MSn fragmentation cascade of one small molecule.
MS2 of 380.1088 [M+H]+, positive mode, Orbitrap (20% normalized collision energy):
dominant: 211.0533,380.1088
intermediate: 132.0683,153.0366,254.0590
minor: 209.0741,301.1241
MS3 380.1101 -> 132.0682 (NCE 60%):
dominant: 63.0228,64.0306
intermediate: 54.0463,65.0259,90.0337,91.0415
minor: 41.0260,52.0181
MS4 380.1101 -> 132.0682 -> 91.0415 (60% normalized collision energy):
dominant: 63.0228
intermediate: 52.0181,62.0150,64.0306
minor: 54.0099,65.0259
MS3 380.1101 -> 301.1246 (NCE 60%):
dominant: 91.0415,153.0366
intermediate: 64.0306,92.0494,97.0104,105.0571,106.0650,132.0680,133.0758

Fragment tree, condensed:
C17H22N3O3S2+ -(C9H14NO3S2)-> C8H8N2+ -(C2H3N)-> C6H5N+
C17H22N3O3S2+ -(CH3O2S)-> C16H19N3OS+
Neutral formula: C17H21N3O3S2. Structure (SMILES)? CCCc1cc(C(=O)NN=C(C)c2ccc(NS(C)(=O)=O)cc2)cs1.
